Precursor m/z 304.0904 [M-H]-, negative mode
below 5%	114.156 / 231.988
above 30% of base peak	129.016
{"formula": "C15H13F2N3O2", "fragments": "129.016 C6H3F2O-", "smiles": "N#Cc1ccc(NCC(O)COc2ccc(F)c(F)c2)nc1", "name": "6-{[3-(3,4-difluorophenoxy)-2-hydroxypropyl]amino}pyridine-3-carbonitrile", "instrument": "Bruker timsTOF Pro 2", "collision_energy": "40 eV", "ccs": "178.7"}
